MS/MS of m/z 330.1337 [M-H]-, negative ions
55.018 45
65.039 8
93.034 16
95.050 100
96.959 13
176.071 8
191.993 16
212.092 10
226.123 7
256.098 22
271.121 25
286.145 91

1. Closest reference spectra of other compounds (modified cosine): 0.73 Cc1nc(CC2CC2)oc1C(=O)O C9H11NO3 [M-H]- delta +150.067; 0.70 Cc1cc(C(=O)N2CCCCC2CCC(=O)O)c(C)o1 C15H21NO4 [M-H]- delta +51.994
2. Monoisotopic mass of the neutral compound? 331.1420
3. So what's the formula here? C18H21NO5
4. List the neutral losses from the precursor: CO2 (carbon dioxide) to 286.145
5. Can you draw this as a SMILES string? O(C)c1cc2c(cc1OC)CN(C(C)c1ccc(C(=O)O)o1)CC2
6. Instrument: Orbitrap ID-X
7. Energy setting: NCE 30
